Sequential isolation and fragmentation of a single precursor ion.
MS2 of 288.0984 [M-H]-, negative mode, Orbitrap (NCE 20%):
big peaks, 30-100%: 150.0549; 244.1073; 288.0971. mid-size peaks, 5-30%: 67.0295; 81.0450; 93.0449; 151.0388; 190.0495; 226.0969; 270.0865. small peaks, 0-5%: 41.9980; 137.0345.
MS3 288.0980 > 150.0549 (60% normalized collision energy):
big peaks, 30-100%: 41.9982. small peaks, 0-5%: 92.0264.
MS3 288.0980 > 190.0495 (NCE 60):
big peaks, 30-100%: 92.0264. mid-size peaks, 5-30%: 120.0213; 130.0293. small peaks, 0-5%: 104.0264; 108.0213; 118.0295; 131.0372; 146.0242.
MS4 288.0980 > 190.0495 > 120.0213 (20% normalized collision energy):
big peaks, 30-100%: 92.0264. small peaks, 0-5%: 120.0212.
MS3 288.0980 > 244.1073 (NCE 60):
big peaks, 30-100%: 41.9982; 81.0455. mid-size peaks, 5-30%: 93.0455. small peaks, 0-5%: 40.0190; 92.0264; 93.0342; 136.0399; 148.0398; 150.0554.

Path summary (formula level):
C14H14N3O4- -(C6H6N2O2)-> C8H8NO2-
C14H14N3O4- -(C4H6N2O)-> C10H8NO3- -(C3H4NO)-> C7H4O2-
C14H14N3O4- -(CO2)-> C13H14N3O2-
{"formula": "C14H15N3O4", "name": "3-(1H-imidazol-4-yl)-2-[(4-methoxyphenyl)formamido]propanoic acid", "smiles": "COc1ccc(C(=O)NC(Cc2cnc[nH]2)C(=O)O)cc1"}
